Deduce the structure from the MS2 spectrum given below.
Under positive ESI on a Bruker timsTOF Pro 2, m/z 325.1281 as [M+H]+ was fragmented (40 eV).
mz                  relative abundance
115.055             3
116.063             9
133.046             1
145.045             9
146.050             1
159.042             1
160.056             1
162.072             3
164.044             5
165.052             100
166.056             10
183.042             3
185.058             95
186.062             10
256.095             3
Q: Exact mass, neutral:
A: 324.1198
Q: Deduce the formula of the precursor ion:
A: C15H16F3N4O+
Q: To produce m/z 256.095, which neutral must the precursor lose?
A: C2H3N3
Q: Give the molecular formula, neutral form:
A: C15H15F3N4O
Q: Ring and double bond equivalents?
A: 9
Q: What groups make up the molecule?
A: amide, benzene ring, trifluoromethyl
Q: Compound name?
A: 3-(1H-1,2,3-triazol-1-yl)-N-{2-[2-(trifluoromethyl)phenyl]cyclopropyl}propanamide
Q: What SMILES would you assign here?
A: O=C(CCn1ccnn1)NC1CC1c1ccccc1C(F)(F)F
